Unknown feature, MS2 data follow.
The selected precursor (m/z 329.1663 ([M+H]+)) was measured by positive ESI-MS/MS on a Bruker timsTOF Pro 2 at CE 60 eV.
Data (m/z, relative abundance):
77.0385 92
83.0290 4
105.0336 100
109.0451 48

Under [M+H]+, neutral M equals 329.1663 - 1.0073 = 328.1590 Da.
formula_candidates=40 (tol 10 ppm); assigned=C19H21FN2O2; error=+1.0 ppm; rdbe=10
Peak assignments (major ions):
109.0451 C7H6F+, loss of C12H16N2O2; fluorobenzyl
105.0336 C7H5O+, loss of C12H17FN2O; benzoyl
77.0385 C6H5+, loss of C13H17FN2O2; phenyl
The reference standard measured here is N-[4-(3-fluorophenyl)butan-2-yl]-2-(phenylformamido)acetamide, C19H21FN2O2, CC(CCc1cccc(F)c1)NC(=O)CNC(=O)c1ccccc1.
